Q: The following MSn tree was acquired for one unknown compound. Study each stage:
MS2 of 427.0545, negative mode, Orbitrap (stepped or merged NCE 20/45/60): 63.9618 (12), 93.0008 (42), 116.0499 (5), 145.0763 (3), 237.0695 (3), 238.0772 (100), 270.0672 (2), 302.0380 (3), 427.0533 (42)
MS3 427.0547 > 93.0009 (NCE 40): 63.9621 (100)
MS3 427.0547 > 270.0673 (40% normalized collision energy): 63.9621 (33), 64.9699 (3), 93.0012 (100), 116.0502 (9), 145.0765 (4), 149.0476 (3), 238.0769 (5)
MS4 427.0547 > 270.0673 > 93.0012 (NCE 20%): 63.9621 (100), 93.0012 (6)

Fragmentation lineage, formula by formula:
C18H20ClN2O4S2- -(C16H15ClN2O2S)-> C2H5O2S-
adduct	[M-H]-
formula	C18H21ClN2O4S2
smiles	CCS(=O)(=O)N1CCc2ccc(NS(=O)(=O)Cc3ccc(Cl)cc3)cc2C1
